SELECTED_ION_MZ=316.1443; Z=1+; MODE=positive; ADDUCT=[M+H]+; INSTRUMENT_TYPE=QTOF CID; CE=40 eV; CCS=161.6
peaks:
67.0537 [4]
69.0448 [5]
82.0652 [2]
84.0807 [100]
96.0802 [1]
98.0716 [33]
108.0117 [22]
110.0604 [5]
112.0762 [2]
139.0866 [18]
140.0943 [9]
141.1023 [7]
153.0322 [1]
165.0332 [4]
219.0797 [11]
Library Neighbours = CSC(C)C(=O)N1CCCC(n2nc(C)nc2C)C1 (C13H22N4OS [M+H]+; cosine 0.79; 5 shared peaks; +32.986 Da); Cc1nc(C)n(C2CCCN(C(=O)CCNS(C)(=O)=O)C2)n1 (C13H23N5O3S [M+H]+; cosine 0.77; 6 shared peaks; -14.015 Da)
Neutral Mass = 315.1365
Formula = C12H21N5O3S
Fragments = 219.0797 C8H15N2O3S+; 139.0866 C7H11N2O+; 108.0117 C2H6NO2S+; 98.0716 C4H8N3+; 84.0807 C5H10N+
Diagnostic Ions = 84.0807 = tetrahydropyridinium (piperidine type)
Rdbe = 5
Groups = amide; sulfonamide; piperidine
Smiles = c1(C)nc(C)n(C2CCCN(C(=O)CNS(C)(=O)=O)C2)n1
